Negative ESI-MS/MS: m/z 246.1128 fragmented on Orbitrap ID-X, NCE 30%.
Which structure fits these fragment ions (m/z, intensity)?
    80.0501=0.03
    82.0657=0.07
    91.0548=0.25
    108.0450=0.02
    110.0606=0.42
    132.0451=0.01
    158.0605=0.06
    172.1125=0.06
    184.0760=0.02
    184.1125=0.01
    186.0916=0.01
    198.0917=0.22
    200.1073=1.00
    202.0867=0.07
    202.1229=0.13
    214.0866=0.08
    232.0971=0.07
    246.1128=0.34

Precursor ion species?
[M-H]-
Predicted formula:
C14H17NO3
Predicted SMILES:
Cc1cccc(C(=O)N2CCCCC2C(=O)O)c1
Compound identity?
1-(3-METHYLBENZOYL)PIPERIDINE-2-CARBOXYLIC ACID
